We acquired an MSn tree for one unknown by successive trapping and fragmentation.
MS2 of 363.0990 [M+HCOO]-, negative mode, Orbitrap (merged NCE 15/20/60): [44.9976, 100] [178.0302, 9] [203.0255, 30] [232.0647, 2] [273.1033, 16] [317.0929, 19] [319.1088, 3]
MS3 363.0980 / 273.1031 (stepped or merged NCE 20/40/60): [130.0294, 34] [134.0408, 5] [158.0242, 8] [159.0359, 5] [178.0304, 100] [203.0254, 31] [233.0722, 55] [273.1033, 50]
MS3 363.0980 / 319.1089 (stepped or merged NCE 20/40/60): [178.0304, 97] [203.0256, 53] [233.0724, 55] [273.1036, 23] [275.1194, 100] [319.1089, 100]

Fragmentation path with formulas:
C17H16FN2O6-, minus C2H2O4 gives C15H14FN2O2-
C17H16FN2O6-, minus CO2 gives C16H16FN2O4-
Formula: C16H15FN2O4
Smiles: CC1COc2c(C3(N)CC3)c(F)cc3c(=O)c(C(=O)O)cn1c23
Name: Pazufloxacin
